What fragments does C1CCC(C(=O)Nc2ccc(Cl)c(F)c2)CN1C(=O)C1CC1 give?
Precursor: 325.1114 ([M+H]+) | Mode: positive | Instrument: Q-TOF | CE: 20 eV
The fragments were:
|m/z|Relative %|Annotation|
|---|---|---|
|84.081|9|C5H10N+|
|112.076|14|C6H10NO+|
|152.108|31||
|180.103|100|C10H14NO2+|
|239.076|2|C12H13ClFN2+|
|257.086|11|C12H15ClFN2O+|
|325.112|25|C16H19ClFN2O2+|
